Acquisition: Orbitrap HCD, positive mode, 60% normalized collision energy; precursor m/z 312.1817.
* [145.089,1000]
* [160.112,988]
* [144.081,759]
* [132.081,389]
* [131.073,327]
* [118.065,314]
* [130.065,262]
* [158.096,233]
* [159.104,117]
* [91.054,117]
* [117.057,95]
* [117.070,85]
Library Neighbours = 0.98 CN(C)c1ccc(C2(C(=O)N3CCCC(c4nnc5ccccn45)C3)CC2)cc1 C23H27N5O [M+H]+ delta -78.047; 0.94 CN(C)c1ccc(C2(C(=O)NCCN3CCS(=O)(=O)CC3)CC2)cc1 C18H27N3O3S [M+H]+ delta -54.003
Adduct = [M+H]+
Formula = C17H21N5O
Precursor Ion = C17H22N5O+
Fragments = 160.112 C11H14N+; 158.096 C11H12N+; 145.089 C10H11N+; 144.081 C10H10N+; 132.081 C9H10N+; 131.073 C9H9N+; 130.065 C9H8N+; 118.065 C8H8N+
Smiles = CN(C)c1ccc(C2(C(=O)N3CC(n4cncn4)C3)CC2)cc1
Name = N,N-dimethyl-4-{1-[3-(1H-1,2,4-triazol-1-yl)azetidine-1-carbonyl]cyclopropyl}aniline
